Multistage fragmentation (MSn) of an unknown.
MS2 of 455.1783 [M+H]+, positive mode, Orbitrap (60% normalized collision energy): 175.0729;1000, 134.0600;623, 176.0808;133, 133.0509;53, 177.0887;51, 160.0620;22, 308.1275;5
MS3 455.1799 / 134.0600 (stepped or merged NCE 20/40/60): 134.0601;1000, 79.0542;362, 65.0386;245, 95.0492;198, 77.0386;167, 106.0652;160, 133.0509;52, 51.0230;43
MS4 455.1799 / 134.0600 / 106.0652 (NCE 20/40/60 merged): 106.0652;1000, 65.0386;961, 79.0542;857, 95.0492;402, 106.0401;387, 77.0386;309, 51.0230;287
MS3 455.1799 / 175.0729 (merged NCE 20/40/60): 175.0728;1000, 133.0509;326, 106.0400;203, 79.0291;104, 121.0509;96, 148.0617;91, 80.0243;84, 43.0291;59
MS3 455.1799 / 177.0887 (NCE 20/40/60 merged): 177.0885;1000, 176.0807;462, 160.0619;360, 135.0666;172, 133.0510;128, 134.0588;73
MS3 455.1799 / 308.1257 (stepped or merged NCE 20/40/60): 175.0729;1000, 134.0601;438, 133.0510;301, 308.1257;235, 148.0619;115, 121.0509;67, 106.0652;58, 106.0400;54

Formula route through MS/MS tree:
C20H23N8O5+, minus C12H15N7O4 gives C8H8NO+, minus CO gives C7H8N+
C20H23N8O5+, minus C13H16N2O5 gives C7H7N6+
C20H23N8O5+, minus C13H14N2O5 gives C7H9N6+
C20H23N8O5+, minus C5H9NO4 gives C15H14N7O+
1. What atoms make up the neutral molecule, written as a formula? C20H22N8O5
2. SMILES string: CN(Cc1cnc2nc(N)nc(N)c2n1)c1ccc(C(=O)NC(CCC(=O)O)C(=O)O)cc1
3. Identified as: methotrexate
